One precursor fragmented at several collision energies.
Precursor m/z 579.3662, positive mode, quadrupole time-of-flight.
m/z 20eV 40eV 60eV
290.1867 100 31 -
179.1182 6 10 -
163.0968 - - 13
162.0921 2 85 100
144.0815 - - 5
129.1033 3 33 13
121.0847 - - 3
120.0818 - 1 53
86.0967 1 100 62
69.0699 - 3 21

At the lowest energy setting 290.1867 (C16H24N3O2+) is the base peak; at the highest, 162.0921 (C10H12NO+) is.
1. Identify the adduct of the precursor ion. [2M+H]+
2. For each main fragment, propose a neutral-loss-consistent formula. 290.1867 C16H24N3O2+, 162.0921 C10H12NO+, 129.1033 C6H13N2O+, 120.0818 C8H10N+, 86.0967 C5H12N+, 69.0699 C5H9+
3. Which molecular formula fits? C16H23N3O2
4. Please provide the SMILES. CC(=O)Nc1cccc(C(C)NC(=O)NCC2CCC2)c1
